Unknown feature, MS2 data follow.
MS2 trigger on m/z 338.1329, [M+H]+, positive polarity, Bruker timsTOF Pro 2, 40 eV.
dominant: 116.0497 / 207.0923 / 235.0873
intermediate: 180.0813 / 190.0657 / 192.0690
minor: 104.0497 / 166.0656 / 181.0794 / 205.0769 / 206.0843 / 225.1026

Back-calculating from [M+H]+, 338.1329 - 1.0073 yields a neutral mass of 337.1256 Da.
Formula: C19H19N3OS, +2.2 ppm, RDBE 12 (one of 58 candidates at 10 ppm).
Main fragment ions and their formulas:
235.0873 C15H11N2O+, loss of C4H9NS
207.0923 C14H11N2+, loss of C5H9NOS
192.0690 C13H8N2+, loss of C6H12NOS
190.0657 C14H8N+, loss of C5H12N2OS
116.0497 C8H6N+, loss of C11H14N2OS
Everything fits N#Cc1ccc(CNc2cccc(C(=O)N3CCSCC3)c2)cc1, a C19H19N3OS molecule.
